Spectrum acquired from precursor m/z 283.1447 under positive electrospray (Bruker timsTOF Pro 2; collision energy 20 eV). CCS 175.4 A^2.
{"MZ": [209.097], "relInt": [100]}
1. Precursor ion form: [M+H]+
2. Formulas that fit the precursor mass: C14H19FN2O3 (-1.9 ppm), C17H18N2O2 (+2.1 ppm), C16H23ClO2 (-4.4 ppm); 23 CHNOPSFCl formulas within 10 ppm
3. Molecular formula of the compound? C17H18N2O2
4. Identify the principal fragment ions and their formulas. 209.097 C15H13O+
5. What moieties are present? urea, benzene ring
6. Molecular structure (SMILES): CNC(=O)NCc1ccc(-c2ccc3c(c2)CCO3)cc1
